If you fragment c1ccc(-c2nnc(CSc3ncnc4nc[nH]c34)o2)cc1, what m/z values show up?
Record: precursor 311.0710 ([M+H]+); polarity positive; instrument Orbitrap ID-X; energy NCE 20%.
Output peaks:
311.071 999 C14H11N6OS+
165.023 970 C6H5N4S+
278.091 368
208.029 175
105.033 71
147.055 65 C8H7N2O+
190.018 64
159.055 64 C9H7N2O+
